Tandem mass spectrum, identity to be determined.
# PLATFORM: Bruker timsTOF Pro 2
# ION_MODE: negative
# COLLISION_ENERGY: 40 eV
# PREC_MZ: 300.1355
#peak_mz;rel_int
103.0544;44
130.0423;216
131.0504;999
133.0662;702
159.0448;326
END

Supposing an [M-H]- ion, M works out to 300.1355 + 1.0073 = 301.1428 Da.
Formula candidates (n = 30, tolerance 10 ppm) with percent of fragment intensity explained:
C16H19N3O3 +0.4 ppm, 100%
C9H19N9OS -1.8 ppm, 100%
C12H15N9O +9.4 ppm, 100%
The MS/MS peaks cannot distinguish C16H19N3O3 from C12H15N9O. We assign C16H19N3O3 (+0.4 ppm error, RDBE 9).
Subformula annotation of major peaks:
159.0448 C10H7O2-, loss of C6H11N3O
133.0662 C9H9O-, loss of C7H9N3O2
131.0504 C9H7O-, loss of C7H11N3O2
130.0423 C7H4N3-, loss of C9H14O3
103.0544 C8H7-, loss of C8H11N3O3
Which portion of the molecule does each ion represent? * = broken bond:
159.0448 *C(=O)C1CCc2cccc(O)c21
133.0662 *C1CCc2cccc(O)c21
131.0504 *C1CCc2cccc(O)c21
These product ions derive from COc1nn(C)cc1CNC(=O)C1CCc2cccc(O)c21, molecular formula C16H19N3O3.
